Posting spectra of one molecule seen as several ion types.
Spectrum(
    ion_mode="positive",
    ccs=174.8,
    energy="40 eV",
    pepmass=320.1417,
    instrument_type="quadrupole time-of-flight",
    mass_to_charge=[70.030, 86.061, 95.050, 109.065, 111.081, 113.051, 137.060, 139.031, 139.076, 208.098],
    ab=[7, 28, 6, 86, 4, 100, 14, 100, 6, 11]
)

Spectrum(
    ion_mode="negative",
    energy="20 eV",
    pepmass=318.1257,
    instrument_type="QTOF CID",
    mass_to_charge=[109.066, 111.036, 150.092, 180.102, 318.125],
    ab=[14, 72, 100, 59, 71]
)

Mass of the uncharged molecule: 319.1344 from 320.1417 as [M+H]+, 319.1330 from 318.1257 as [M-H]-.
formula: C16H18FN3O3
fragments: from the [M-H]- precursor, 180.102 C10H14NO2-; 150.092 C9H12NO-; 111.036 C5H4FN2-; 109.066 C7H9O-
smiles: CCc1ccc(C2COCCN2C(=O)Nc2ccncc2F)o1
name: 3-(5-ethylfuran-2-yl)-N-(3-fluoropyridin-4-yl)morpholine-4-carboxamide
